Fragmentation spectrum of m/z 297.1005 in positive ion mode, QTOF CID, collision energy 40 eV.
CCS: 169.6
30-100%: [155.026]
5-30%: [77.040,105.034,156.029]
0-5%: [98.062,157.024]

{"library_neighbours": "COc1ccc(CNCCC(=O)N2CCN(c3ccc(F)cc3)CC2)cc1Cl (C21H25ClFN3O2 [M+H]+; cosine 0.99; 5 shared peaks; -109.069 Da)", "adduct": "[M+H]+", "neutral_mass": "296.0928", "formula": "C14H17ClN2O3", "smiles": "COc1ccc(CNC(=O)C2CC(=O)N(C)C2)cc1Cl", "name": "N-[(3-chloro-4-methoxyphenyl)methyl]-1-methyl-5-oxopyrrolidine-3-carboxamide"}
